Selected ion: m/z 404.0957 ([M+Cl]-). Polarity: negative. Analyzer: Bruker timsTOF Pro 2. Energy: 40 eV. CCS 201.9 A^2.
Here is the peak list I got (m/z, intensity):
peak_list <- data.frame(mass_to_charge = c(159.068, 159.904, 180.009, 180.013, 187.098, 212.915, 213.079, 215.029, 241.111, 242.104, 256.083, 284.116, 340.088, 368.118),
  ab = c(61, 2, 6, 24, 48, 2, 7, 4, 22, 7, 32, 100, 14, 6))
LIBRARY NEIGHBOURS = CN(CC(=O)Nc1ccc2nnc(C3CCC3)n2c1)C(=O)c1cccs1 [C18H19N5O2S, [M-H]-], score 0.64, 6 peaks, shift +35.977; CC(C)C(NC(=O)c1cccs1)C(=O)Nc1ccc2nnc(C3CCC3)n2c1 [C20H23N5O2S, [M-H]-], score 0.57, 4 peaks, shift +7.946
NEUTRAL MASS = 369.1259
CANDIDATE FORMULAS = C19H25Cl2NO2 (+0.2 ppm), C13H22F2N3O5P (-0.6 ppm), C18H19N5O2S (+1.0 ppm), C16H21FN3O4P (+2.5 ppm), C11H19F3N7O2P (-7.3 ppm); 94 CHNOPSFCl formulas within 10 ppm
FORMULA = C18H19N5O2S
FRAGMENTS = 284.116 C14H14N5O2-, 256.083 C12H10N5O2-, 187.098 C10H11N4-, 180.013 C8H6NO2S-, 159.068 C8H7N4-
GROUPS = amide; pyridine; thiophene
SMILES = CC(NC(=O)c1cccs1)C(=O)Nc1ccc2nnc(C3CCC3)n2c1
